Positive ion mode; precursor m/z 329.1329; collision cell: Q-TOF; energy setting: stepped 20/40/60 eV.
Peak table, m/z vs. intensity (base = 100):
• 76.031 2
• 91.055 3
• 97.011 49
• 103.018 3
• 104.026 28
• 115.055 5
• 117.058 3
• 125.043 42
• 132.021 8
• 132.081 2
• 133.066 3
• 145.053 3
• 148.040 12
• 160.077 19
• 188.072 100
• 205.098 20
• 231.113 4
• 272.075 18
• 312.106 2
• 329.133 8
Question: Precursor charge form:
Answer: [M+H]+
Question: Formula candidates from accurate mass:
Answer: C9H21ClN6O5 (-1.7 ppm), C8H21FN8OS2 (-2.3 ppm), C17H25ClO2S (-2.3 ppm), C18H20N2O2S (+3.3 ppm), C12H20ClF3N4O (-6.6 ppm); 59 CHNOPSFCl formulas within 10 ppm
Question: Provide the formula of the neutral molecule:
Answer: C18H20N2O2S
Question: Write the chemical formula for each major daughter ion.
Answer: 188.072 C11H10NO2+, 125.043 C7H9S+, 97.011 C5H5S+
Question: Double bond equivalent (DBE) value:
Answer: 10
Question: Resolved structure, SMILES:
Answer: CC(Cc1ccsc1)NC(=O)c1ccc(C(=O)NC2CC2)cc1
Question: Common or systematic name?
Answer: N1-cyclopropyl-N4-[1-(thiophen-3-yl)propan-2-yl]benzene-1,4-dicarboxamide
